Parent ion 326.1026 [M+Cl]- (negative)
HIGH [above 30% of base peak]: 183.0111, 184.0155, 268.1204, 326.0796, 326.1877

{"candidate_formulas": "C13H17N5O3 (+0.2 ppm), C11H19F2N5S (+0.9 ppm), C10H21ClF3N3O (+2.3 ppm), C8H18ClN9O (+3.1 ppm); 10 CHNOPSFCl formulas within 5 ppm", "formula": "C13H17N5O3", "smiles": "Cc1noc(C)c1NC(=O)Cn1nc2n(c1=O)CCCC2", "instrument": "Orbitrap ID-X", "collision_energy": "NCE 15/20/60 merged"}
